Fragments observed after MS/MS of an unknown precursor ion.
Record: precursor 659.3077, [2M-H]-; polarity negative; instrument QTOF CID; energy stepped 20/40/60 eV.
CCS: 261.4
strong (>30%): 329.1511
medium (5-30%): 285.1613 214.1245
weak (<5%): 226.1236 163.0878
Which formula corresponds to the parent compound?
C18H22N2O4
Putative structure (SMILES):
CC(NC(=O)c1ccc(NC(=O)CC2=CCCCC2)cc1)C(=O)O
